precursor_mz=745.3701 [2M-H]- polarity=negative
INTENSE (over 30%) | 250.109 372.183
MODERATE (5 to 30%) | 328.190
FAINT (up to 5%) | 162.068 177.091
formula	C21H27NO5
smiles	COc1cc2c(cc1OC)C(CC(=O)O)N(C(=O)CC1C=CCCC1)CC2
instrument	Bruker timsTOF Pro 2
collision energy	40 eV
ccs	266.6
